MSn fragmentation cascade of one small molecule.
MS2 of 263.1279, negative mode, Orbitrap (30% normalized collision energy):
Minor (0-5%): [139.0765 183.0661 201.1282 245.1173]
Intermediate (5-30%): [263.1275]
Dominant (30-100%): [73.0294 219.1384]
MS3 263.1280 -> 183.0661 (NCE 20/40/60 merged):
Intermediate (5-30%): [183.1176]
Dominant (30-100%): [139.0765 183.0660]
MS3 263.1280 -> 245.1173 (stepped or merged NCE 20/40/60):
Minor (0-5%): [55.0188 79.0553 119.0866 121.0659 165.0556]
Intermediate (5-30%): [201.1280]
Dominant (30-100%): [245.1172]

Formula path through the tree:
C15H19O4- -(H2O)-> C15H17O3-
{"adduct": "[M-H]-", "formula": "C15H20O4", "class": "Terpene lactones", "smiles": "C1CC2C(C=C(C)CCC=C1C(=O)O)OC(=O)C2C"}
